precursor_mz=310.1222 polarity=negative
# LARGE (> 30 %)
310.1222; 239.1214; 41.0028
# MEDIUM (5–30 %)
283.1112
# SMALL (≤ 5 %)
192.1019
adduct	[M-H]-
neutral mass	311.1304
candidate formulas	C14H21N3O3S (-2.8 ppm), C14H18FN3O4 (+4.3 ppm), C11H23Cl2N5O (+4.9 ppm); 17 CHNOPSFCl formulas within 5 ppm
formula	C14H21N3O3S
neutral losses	CHN (hydrogen cyanide) to 283.1112
rdbe	6
smiles	O=C(NCC1(N2CCOCC2)CCSCC1)c1ccno1
instrument	Orbitrap ID-X
collision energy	NCE 20%
